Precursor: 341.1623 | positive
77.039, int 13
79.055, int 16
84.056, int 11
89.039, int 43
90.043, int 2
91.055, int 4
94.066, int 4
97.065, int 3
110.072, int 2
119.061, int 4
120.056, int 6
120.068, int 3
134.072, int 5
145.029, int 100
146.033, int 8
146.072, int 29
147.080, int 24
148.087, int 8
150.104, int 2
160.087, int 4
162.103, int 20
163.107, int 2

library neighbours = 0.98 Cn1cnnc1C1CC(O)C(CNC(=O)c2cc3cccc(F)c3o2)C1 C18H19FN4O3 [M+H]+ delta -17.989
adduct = [M+H]+
candidate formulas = C16H25N2O4P (-0.5 ppm), C18H20N4O3 (+4.4 ppm), C18H28O2S2 (+5.7 ppm); 47 CHNOPSFCl formulas within 10 ppm
formula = C18H20N4O3
diagnostic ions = 77.039 = phenyl
smiles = Cn1cnnc1C1CC(O)C(CNC(=O)c2cc3ccccc3o2)C1
name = N-{[(1R,2R,4S)-2-hydroxy-4-(4-methyl-4H-1,2,4-triazol-3-yl)cyclopentyl]methyl}-1-benzofuran-2-carboxamide
instrument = Bruker timsTOF Pro 2
collision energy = 60 eV
ccs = 183.7
